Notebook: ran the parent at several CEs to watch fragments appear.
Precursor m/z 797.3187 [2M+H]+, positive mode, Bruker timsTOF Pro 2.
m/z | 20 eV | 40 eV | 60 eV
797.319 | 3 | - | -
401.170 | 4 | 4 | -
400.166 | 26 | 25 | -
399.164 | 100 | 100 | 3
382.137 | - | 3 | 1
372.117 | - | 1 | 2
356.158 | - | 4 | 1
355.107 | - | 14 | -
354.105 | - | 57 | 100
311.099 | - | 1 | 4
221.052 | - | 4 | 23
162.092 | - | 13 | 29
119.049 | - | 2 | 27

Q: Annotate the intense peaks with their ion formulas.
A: 354.105 C19H14F2N3O2+, 221.052 C11H7F2N2O+, 162.092 C10H12NO+, 119.049 C8H7O+
Q: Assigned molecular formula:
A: C21H20F2N4O2
Q: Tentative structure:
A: CCNC(=O)c1cccc(CNC(=O)c2nn(-c3c(F)cccc3F)cc2C)c1
